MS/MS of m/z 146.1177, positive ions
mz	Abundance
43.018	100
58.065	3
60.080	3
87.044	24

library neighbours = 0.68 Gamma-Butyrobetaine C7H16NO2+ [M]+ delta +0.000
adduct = [M]+
formula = C7H16NO2+
fragments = 87.044 C4H7O2+, 43.018 C2H3O+
class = Organic nitrogen compounds > Organonitrogen compounds > Quaternary ammonium salts
np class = Fatty acids > Fatty esters > Wax monoesters
smiles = CC(=O)OCC[N+](C)(C)C
name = acetylcholine
instrument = Orbitrap ID-X
collision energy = 60% (normalized)
